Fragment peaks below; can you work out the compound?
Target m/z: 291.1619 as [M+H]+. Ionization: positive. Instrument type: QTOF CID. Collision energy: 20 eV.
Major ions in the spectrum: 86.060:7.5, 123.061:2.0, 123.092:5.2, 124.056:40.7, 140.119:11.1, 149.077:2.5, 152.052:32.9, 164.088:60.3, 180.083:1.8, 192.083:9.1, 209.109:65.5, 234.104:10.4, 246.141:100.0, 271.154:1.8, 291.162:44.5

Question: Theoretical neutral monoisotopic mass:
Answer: 290.1543
Question: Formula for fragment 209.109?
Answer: C11H14FN2O+
Question: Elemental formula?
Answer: C15H19FN4O
Question: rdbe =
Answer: 8
Question: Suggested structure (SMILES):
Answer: Cc1cnn(CC(C)NC(C(N)=O)c2ccc(F)cc2)c1
